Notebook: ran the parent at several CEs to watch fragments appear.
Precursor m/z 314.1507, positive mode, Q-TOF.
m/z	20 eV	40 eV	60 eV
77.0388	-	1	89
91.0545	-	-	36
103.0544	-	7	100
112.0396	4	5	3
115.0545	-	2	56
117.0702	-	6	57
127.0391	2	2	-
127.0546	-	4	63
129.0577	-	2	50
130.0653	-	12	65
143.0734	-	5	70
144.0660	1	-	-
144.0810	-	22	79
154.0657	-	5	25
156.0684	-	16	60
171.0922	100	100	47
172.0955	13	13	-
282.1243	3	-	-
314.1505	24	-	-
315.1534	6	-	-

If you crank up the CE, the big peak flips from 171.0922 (C11H11N2+) to 103.0544 (C8H7+).
1. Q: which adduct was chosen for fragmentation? [M+H]+
2. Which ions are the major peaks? 171.0922 C11H11N2+, 156.0684 C10H8N2+, 154.0657 C11H8N+, 144.0810 C10H10N+, 143.0734 C10H9N+, 130.0653 C9H8N+, 129.0577 C9H7N+, 103.0544 C8H7+
3. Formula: C17H19N3O3
4. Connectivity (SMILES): COC(=O)C1CC1C(=O)NC(C)c1cccc(-n2cccn2)c1
